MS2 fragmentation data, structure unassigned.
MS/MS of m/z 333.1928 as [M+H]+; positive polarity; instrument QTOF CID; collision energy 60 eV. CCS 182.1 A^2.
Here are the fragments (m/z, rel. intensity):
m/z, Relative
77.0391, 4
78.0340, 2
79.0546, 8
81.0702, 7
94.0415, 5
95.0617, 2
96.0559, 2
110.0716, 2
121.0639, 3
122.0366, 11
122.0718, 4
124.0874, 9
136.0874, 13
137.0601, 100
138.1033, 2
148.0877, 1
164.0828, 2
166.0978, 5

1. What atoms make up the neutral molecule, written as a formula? C17H24N4O3
2. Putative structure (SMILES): CCc1cc(C)c(C(=O)N(C)CC2OCCC2c2nc(C)n[nH]2)o1
